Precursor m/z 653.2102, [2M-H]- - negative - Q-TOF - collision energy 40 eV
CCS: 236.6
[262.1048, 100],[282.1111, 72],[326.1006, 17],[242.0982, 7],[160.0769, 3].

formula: C16H16F3NO3
precursor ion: C32H31F6N2O6-
fragments: 326.1006 C16H15F3NO3-; 282.1111 C15H15F3NO-; 262.1048 C15H14F2NO-; 242.0982 C15H13FNO-
smiles: O=C(c1ccc2c(c1)CCC2)N1CCC(C(=O)O)(C(F)(F)F)C1
